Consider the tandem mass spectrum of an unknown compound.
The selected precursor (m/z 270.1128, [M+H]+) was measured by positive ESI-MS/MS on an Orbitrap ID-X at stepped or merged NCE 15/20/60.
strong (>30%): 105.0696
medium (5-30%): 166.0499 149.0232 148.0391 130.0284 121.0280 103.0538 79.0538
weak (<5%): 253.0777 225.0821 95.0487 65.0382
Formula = C16H15NO3
Smiles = CC(NC(=O)c1ccccc1C(=O)O)c1ccccc1
